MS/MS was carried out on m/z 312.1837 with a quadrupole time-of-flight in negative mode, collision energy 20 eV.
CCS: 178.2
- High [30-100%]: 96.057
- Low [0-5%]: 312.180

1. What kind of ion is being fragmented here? [M-H]-
2. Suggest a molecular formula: C17H23N5O
3. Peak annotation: 96.057 C4H6N3-
4. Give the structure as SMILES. CC(NC(=O)NCc1cc[nH]n1)c1cccc(N2CCCC2)c1
